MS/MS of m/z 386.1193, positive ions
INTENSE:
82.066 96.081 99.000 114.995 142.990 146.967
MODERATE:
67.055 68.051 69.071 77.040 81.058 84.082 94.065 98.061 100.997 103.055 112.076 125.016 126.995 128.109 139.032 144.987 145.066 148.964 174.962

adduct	[M+H]+
formula	C18H24ClNO4S
fragments	146.967 C5H4ClOS+; 125.016 C7H6Cl+; 99.000 C5H4Cl+; 98.061 C5H8NO+; 96.081 C6H10N+; 84.082 C5H10N+; 82.066 C5H8N+; 69.071 C5H9+
smiles	C1CC1CCOc1ccc(Cl)cc1S(=O)(=O)N1CCOCC2(CC2)C1
instrument	Bruker timsTOF Pro 2
collision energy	60 eV
ccs	182.9
